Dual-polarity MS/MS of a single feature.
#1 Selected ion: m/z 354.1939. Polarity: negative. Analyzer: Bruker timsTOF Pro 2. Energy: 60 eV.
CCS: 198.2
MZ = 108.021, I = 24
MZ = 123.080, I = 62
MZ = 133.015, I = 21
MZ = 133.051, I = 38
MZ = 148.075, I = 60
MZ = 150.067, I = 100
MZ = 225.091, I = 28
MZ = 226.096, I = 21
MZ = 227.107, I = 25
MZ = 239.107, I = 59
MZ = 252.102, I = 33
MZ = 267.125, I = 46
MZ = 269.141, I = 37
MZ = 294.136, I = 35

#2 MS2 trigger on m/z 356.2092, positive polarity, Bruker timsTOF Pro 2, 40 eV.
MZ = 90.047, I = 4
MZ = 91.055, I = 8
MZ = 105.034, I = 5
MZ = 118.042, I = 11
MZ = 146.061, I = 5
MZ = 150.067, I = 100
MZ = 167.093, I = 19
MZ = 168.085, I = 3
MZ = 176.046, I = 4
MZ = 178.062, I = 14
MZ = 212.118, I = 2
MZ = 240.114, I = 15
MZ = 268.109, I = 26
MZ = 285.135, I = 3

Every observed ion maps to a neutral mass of 355.2012 from 354.1939 as [M-H]-; 355.2019 from 356.2092 as [M+H]+.
- What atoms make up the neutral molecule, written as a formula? C19H25N5O2
- Annotate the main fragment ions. from the [M+H]+ precursor, 268.109 C15H14N3O2+; 240.114 C14H14N3O+; 178.062 C8H8N3O2+; 167.093 C7H11N4O+; 150.067 C7H8N3O+
- Best-matching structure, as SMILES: C=CCN(C)Cc1ccc(C(=O)Nc2c(C(C)C)n[nH]c2C(N)=O)cc1
